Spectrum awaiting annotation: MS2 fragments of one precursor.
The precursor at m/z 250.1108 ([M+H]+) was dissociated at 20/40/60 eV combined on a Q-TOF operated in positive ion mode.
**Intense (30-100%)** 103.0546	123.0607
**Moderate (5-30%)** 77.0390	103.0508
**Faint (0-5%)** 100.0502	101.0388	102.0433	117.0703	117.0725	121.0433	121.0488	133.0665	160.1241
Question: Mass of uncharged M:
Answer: 249.1026
Question: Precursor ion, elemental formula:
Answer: C11H13FN5O+
Question: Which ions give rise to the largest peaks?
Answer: 123.0607 C8H8F+; 103.0546 C8H7+; 77.0390 C6H5+
Question: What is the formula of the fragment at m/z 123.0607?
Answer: C8H8F+
Question: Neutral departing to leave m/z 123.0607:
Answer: C3H5N5O
Question: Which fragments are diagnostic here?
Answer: 77.0390 = phenyl
Question: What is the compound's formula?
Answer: C11H12FN5O
Question: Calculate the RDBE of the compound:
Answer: 8
Question: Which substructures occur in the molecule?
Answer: amide, benzene ring, aryl fluoride
Question: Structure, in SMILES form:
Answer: CC(NC(=O)Cn1cnnn1)c1ccc(F)cc1
